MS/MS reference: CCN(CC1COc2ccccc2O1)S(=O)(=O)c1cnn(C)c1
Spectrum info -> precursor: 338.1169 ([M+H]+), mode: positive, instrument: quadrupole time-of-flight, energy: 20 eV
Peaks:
[192.1025  999, 145.0069  229, 338.1176  209, 162.0917  173, 202.0653  154, 148.0526  78, 149.0604  38, 136.0523  32, 119.0497  25]
